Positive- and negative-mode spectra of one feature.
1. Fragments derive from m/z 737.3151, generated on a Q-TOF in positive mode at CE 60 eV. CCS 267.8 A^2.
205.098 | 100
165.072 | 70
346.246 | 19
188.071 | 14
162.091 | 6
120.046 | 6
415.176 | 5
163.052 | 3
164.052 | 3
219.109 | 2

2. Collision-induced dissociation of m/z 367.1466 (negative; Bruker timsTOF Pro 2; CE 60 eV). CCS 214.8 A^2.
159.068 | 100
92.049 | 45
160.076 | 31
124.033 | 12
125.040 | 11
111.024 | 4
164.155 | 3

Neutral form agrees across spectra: 368.1539 from 737.3151 as [2M+H]+; 368.1539 from 367.1466 as [M-H]-.
1. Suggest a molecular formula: C21H21FN2O3
2. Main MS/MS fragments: from the [2M+H]+ precursor, 188.071 C11H10NO2+; 162.091 C10H12NO+
3. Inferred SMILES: O=C(NC1CCCOc2c(F)cccc21)c1ccc(NC(=O)C2CC2)cc1
